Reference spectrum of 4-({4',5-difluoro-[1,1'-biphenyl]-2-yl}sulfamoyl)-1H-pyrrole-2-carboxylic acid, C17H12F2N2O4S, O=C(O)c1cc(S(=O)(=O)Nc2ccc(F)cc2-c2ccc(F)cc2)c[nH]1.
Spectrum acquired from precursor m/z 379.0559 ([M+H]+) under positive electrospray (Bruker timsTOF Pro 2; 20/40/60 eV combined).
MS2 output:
# ABUNDANT, >30%
94.029 [C5H4NO+], 204.063 [C12H8F2N+]
# LESS ABUNDANT, 5-30%
73.066, 149.073, 158.041, 172.056, 184.056, 185.067, 200.051, 202.047 [C12H6F2N+], 203.056, 219.027, 220.032, 220.057, 221.025, 222.027
# LOW ABUNDANCE, <5%
69.072, 157.047
